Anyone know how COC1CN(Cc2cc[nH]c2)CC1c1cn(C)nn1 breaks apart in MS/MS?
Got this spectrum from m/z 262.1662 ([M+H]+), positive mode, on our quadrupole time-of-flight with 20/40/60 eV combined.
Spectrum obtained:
80.050;46,82.065;5,94.066;9,107.061;6,108.068;17,126.091;7,183.125;100,262.167;6
